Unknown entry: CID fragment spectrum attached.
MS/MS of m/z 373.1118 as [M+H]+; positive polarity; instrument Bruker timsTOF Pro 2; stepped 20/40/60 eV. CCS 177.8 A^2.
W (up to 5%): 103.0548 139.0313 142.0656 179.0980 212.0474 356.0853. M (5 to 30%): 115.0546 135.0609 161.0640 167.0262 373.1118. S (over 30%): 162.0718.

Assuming [M+H]+, subtracting the adduct gives 373.1118 - 1.0073 = 372.1045 Da for the neutral.
Formula: C20H18ClFN2O2, +1.2 ppm, RDBE 12 (one of 134 candidates at 10 ppm).
MS2 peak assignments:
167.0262 C9H8ClO+, loss of C11H11FN2O
162.0718 C10H9FN+, loss of C10H10ClNO2
161.0640 C10H8FN+, loss of C10H11ClNO2
139.0313 C8H8Cl+, loss of C12H11FN2O2
115.0546 C9H7+, loss of C11H12ClFN2O2
Everything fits O=C(Cc1cc(Cl)cc2c1OCC2)NCCc1c[nH]c2cc(F)ccc12, a C20H18ClFN2O2 molecule.
